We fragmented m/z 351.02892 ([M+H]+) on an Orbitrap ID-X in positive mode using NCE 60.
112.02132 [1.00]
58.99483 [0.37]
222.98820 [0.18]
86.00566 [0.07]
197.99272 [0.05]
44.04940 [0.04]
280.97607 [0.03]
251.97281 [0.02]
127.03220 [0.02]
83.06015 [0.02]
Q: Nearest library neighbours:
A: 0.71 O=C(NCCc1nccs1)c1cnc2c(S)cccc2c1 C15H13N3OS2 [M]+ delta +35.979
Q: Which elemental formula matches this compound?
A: C12H10ClF3N4OS
Q: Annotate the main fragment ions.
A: 222.98820 C7H3ClF3N2O+; 112.02132 C5H6NS+; 86.00566 C3H4NS+; 44.04940 C2H6N+
Q: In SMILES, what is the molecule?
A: c1nc(NC(=O)c2cnc(C(C)N)s2)cc(C(F)(F)F)c1Cl
